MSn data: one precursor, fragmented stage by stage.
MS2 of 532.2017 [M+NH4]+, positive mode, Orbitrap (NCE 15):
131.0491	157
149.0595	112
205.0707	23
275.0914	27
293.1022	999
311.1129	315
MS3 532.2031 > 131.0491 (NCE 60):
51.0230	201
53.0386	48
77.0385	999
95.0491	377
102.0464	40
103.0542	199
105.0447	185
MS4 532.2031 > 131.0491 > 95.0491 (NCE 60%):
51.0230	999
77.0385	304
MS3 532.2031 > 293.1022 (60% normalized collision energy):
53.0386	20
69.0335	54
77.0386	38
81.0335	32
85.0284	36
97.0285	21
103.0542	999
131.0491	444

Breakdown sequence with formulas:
C23H34NO13+ -(C14H27NO12)-> C9H7O+ -(C3)-> C6H7O+
C23H34NO13+ -(C8H17NO7)-> C15H17O6+
1. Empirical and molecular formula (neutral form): C23H30O13
2. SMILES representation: CC(=O)OC1C(CO)OC(CO)(OC2OC(COC(=O)C=Cc3ccccc3)C(O)C(O)C2O)C1O
